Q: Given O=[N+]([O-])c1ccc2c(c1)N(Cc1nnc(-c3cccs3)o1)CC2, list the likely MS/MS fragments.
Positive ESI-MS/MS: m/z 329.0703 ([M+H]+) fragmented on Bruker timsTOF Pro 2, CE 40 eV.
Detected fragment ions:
strong (>30%): 131.0734 177.0664
medium (5-30%): 110.9901
weak (<5%): 119.0731 130.0655
